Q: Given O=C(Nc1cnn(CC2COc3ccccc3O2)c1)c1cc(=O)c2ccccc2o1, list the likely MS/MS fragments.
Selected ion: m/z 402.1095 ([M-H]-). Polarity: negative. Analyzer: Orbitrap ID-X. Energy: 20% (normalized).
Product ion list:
108.0198;57 C4H2N3O- / 109.0289;9 C6H5O2- / 145.0287;56 / 256.0718;12 C13H10N3O3- / 402.1088;100 C22H16N3O5-
